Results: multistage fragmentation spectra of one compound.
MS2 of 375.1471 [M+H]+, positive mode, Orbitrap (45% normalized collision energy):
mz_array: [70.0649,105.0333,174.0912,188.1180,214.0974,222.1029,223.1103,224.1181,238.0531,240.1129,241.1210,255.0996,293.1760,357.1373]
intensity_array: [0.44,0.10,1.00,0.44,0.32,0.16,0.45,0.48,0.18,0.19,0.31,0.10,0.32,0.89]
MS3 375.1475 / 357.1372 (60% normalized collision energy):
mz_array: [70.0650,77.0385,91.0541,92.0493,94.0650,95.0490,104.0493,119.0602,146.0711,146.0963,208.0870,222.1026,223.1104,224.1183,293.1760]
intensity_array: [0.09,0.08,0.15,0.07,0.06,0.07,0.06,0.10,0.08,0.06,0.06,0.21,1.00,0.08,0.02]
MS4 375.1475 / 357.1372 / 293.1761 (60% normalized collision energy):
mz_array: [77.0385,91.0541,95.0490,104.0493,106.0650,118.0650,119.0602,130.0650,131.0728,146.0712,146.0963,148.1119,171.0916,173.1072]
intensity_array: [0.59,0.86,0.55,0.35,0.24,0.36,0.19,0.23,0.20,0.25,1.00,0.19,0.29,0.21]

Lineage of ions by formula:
C18H23N4O3S+, minus H2O gives C18H21N4O2S+
1. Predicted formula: C18H22N4O3S
2. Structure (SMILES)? Cc1c(NC(=O)c2ccc(S(=O)(=O)N3CCCC3)cc2)n[nH]c1C1CC1
